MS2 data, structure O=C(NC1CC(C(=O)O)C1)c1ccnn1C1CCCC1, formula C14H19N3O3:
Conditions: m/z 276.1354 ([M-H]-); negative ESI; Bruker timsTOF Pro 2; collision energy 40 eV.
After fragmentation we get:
S (>30%) | 67.0312 [C3H3N2-] / 108.0819
M (5-30%) | 140.0339 [C6H6NO3-]
W (<5%) | 97.0302 [C5H5O2-] / 164.0842 [C8H10N3O-]
CCS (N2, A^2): 171.6
